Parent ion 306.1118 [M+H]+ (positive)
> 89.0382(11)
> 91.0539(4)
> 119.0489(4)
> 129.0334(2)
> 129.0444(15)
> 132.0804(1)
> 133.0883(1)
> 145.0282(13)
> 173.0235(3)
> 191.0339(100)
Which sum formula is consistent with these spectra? C19H15NO3. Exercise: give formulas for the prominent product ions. 173.0235 C10H5O3+, 145.0282 C9H5O2+, 119.0489 C8H7O+, 91.0539 C7H7+, 89.0382 C7H5+. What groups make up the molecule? amide; benzene ring. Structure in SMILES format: O=C(c1cc2ccccc2c(=O)o1)N1CCCc2ccccc21. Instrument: Orbitrap ID-X. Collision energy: 60% (normalized).
